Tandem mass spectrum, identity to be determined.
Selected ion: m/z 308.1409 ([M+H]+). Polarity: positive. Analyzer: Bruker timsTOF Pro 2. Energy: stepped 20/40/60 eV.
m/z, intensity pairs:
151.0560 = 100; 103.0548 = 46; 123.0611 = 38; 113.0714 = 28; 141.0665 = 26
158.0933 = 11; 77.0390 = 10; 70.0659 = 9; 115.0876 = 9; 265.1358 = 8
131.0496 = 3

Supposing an [M+H]+ ion, M works out to 308.1409 - 1.0073 = 307.1336 Da.
Accurate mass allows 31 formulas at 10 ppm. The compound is C15H18FN3O3 (+1.3 ppm, 8 rings plus double bonds).
Formulas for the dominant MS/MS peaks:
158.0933 C6H12N3O2+, loss of C9H7FO
151.0560 C9H8FO+, loss of C6H11N3O2
123.0611 C8H8F+, loss of C7H11N3O3
113.0714 C5H9N2O+, loss of C10H10FNO2
103.0548 C8H7+, loss of C7H12FN3O3
77.0390 C6H5+, loss of C9H14FN3O3; phenyl
70.0659 C4H8N+, loss of C11H11FN2O3; pyrrolinium (proline/pyrrolidine immonium)
Confirmed: NC(=O)N1CCCC1C(=O)NC1CCOc2c(F)cccc21 (C15H18FN3O3).
